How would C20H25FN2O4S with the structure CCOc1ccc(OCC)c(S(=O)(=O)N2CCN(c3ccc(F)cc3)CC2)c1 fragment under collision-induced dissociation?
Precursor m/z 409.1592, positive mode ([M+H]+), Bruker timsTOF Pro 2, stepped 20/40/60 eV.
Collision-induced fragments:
138.0719	100
179.0986	5
180.1063	30
409.1599	29
CCS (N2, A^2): 195.8
